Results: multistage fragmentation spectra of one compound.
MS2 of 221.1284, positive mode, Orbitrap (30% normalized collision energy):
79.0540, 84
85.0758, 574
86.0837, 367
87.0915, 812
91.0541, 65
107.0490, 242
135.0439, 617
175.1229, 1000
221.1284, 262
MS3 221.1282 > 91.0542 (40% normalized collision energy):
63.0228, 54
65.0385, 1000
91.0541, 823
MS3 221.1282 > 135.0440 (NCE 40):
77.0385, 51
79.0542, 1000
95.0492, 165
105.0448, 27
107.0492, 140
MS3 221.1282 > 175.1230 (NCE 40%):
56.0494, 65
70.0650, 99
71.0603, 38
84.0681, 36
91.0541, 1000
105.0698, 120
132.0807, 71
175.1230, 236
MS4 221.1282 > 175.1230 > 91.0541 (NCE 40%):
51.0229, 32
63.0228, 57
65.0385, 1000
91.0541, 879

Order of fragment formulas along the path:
C12H17N2O2+ -(C5H10N2O2)-> C7H7+
C12H17N2O2+ -(C4H10N2)-> C8H7O2+
C12H17N2O2+ -(CH2O2)-> C11H15N2+ -(C4H8N2)-> C7H7+
Adduct	[M+H]+
Formula	C12H16N2O2
Smiles	O=C(O)C(c1ccccc1)N1CCNCC1
